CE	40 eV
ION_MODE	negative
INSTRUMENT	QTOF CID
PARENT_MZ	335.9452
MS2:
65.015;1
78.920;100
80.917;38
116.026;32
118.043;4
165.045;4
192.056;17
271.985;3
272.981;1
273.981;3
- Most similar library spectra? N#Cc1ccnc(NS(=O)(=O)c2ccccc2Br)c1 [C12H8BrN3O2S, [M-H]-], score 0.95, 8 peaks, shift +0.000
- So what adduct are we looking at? [M-H]-
- Candidate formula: C12H8BrN3O2S
- MS2 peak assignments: 118.043 C6H4N3-, 116.026 C6H2N3-, 78.920 Br-
- What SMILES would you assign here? N#Cc1cccnc1NS(=O)(=O)c1ccccc1Br
- Substance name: 2-bromo-N-(3-cyanopyridin-2-yl)benzene-1-sulfonamide
